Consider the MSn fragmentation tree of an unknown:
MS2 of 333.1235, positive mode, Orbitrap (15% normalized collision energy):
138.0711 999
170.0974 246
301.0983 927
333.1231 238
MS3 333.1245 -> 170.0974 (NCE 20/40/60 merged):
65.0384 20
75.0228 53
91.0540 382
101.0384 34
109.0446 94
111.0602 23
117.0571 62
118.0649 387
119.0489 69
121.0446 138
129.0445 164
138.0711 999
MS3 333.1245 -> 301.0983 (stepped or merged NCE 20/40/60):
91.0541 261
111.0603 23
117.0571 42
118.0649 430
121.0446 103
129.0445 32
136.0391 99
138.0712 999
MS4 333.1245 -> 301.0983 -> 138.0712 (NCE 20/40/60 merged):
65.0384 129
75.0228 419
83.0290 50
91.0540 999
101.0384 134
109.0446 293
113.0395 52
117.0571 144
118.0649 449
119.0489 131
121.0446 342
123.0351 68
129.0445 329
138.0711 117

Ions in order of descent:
C17H18FN2O4+ -(C8H5NO3)-> C9H13FNO+
C17H18FN2O4+ -(CH4O)-> C16H14FN2O3+ -(C8H5NO3)-> C8H9FN+
Adduct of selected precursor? [M+H]+. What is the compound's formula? C17H17FN2O4. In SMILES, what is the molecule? COC(CNC(=O)Nc1ccc2c(c1)OCO2)c1cccc(F)c1.
